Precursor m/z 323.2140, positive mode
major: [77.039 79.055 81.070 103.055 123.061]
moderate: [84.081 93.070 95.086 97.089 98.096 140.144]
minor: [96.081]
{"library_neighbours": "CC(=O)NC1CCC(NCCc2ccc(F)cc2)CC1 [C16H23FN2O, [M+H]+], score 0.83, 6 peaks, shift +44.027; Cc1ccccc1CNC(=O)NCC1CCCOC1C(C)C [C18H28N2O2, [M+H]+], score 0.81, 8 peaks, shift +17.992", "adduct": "[M+H]+", "neutral_mass": "322.2057", "formula": "C18H27FN2O2", "smiles": "CC(C)CC1(CO)CCCN1C(=O)NCCc1ccc(F)cc1", "instrument": "Bruker timsTOF Pro 2", "collision_energy": "60 eV", "ccs": "175.9"}
